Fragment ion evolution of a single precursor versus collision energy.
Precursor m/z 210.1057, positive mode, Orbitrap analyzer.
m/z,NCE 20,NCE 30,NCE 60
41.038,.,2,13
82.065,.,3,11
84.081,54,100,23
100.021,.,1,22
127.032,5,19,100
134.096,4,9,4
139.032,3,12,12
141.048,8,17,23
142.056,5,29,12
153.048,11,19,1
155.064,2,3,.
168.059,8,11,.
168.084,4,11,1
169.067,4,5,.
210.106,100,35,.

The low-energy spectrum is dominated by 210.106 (C10H16N3S+), the high-energy spectrum by 127.032 (C5H7N2S+).
- Adduct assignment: [M+H]+
- Which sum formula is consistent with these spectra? C10H15N3S
- Enter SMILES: C=CCN1CCc2nc(N)sc2CC1
- Compound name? Talipexole
